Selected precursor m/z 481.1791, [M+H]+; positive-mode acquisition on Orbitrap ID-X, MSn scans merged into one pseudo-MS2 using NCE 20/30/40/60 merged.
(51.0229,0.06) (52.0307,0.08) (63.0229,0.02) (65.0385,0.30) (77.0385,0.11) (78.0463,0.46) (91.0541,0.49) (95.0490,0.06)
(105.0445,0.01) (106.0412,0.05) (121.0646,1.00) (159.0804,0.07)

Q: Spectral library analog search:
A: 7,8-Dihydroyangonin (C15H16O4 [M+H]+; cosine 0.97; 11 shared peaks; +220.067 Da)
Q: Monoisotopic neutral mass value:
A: 480.1719
Q: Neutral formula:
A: C26H28N2O5S
Q: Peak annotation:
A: 159.0804 C11H11O+; 121.0646 C8H9O+; 95.0490 C6H7O+; 91.0541 C7H7+; 78.0463 C6H6+; 77.0385 C6H5+; 65.0385 C5H5+; 52.0307 C4H4+
Q: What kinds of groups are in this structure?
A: amide, sulfone, methoxy, benzene ring
Q: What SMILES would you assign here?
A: COc1cccc(CN(C(=O)c2cc(-c3ccc4c(c3)CCCC4)on2)C2CCS(=O)(=O)C2)c1
